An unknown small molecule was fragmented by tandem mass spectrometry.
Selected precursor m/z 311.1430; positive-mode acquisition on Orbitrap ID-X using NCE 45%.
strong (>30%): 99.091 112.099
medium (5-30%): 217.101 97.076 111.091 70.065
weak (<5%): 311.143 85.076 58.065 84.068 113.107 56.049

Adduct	[M+H]+
Formula	C15H22N2O3S
Groups	tertiary amine; sulfonamide; benzene ring; piperazine
Smiles	O=S(=O)(C1CC1)N1CCN(CCOc2ccccc2)CC1
